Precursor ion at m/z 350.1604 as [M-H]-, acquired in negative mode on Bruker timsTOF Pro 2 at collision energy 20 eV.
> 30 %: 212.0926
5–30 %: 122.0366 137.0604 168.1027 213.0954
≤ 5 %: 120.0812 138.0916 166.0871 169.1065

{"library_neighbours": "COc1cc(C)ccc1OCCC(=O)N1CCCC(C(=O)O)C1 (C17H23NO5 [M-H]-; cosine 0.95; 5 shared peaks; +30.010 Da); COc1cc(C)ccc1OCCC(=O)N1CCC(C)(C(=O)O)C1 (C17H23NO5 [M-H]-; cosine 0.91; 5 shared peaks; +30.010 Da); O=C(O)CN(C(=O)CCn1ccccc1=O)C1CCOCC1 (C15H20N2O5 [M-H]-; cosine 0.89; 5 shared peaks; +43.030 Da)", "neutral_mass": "351.1682", "formula": "C18H25NO6", "smiles": "COc1cc(C)ccc1OCCC(=O)N(CC(=O)O)C1CCOCC1", "name": "2-[3-(2-methoxy-4-methylphenoxy)-N-(oxan-4-yl)propanamido]acetic acid"}
